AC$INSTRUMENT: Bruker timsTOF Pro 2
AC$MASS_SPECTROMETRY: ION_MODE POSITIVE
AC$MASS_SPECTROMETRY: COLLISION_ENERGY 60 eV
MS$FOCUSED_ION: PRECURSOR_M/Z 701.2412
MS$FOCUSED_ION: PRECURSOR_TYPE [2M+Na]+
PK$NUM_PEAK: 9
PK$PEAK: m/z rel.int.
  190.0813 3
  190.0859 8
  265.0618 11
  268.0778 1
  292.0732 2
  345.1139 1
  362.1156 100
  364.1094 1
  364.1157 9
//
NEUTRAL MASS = 339.1253
FORMULA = C15H21N3O4S
SMILES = COC(=O)Cc1csc(NC(=O)C2CCCN2C(=O)C(C)C)n1
